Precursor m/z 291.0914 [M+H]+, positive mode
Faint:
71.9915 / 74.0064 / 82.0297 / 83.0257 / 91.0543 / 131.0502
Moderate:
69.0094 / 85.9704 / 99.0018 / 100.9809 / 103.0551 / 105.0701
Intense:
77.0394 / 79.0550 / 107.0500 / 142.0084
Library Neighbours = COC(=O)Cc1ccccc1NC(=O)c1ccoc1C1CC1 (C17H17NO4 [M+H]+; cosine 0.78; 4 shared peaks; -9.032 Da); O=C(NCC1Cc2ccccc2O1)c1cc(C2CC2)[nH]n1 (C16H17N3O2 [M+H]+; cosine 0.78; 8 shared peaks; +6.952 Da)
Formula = C13H14N4O2S
Fragments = 107.0500 C7H7O+; 79.0550 C6H7+; 77.0394 C6H5+
Diagnostic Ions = 77.0394 = phenyl
Rdbe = 9
Groups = urea, benzene ring
Smiles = Cc1nnc(NC(=O)N2CC(Oc3ccccc3)C2)s1
Instrument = Bruker timsTOF Pro 2
Collision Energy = 60 eV
Ccs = 172.4
